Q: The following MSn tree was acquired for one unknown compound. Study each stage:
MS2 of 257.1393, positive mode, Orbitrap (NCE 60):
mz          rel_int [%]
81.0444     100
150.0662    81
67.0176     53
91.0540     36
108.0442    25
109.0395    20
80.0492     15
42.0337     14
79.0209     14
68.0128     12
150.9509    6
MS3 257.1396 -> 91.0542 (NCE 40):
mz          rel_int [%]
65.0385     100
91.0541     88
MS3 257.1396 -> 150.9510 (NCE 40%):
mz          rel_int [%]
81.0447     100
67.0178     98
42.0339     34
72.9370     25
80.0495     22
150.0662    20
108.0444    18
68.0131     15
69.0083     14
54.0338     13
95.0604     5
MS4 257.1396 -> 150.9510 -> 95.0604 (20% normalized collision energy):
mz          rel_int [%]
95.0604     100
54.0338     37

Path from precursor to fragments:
C14H17N4O+ -(C7H10N4O)-> C7H7+
Precursor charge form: [M+H]+. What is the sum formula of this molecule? C14H16N4O. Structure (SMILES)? Cc1nc(N)nc(C)c1C(=O)NCc1ccccc1.
